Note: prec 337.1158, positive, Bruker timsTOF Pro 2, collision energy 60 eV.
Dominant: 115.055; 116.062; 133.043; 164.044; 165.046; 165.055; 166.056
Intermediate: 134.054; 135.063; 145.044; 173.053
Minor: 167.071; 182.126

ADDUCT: [M+H]+
NEUTRAL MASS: 336.1086
PRECURSOR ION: C17H16F3N2O2+
FRAGMENTS: 145.044 C10H6F+, 116.062 C9H8+
FORMULA: C17H15F3N2O2
RDBE: 10
GROUPS: amide, benzene ring, trifluoromethyl
SMILES: O=C(NC1(C(F)(F)F)CCc2ccccc21)c1cc(C2CC2)no1
